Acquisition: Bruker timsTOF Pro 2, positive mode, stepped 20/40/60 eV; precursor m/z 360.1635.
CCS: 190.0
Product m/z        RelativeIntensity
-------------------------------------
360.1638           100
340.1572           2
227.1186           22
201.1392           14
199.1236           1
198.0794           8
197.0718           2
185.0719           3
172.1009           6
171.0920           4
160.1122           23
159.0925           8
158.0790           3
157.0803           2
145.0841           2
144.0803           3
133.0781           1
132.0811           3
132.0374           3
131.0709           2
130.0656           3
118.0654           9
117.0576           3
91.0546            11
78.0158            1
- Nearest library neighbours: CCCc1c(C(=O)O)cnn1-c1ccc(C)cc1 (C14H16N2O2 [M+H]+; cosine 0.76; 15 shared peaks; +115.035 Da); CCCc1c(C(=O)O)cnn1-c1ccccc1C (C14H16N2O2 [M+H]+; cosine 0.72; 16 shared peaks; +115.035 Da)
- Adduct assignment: [M+H]+
- State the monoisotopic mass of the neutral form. 359.1558
- Formulas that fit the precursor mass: C10H21ClF3N9 (+0.5 ppm), C18H19F2N5O (+1.3 ppm), C15H20F3N5O2 (-1.9 ppm); 62 CHNOPSFCl formulas within 10 ppm
- Which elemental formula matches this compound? C18H19F2N5O
- Annotated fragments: 227.1186 C14H15N2O+, 171.0920 C11H11N2+, 91.0546 C7H7+
- Suggested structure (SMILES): CCCc1c(C(=O)Nc2cnn(C(F)F)c2)cnn1-c1ccc(C)cc1
- Can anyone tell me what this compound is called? N-[1-(difluoromethyl)-1H-pyrazol-4-yl]-1-(4-methylphenyl)-5-propyl-1H-pyrazole-4-carboxamide
